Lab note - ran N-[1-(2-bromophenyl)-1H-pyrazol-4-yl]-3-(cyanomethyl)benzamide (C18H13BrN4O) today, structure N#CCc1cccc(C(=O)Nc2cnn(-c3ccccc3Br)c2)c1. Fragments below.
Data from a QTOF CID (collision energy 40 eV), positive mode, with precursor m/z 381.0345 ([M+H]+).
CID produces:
Abundant [> 30 %]: [116.050 [C8H6N+],144.045 [C9H6NO+]]
Low abundance [≤ 5 %]: [89.039 [C7H5+]]
CCS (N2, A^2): 188.4
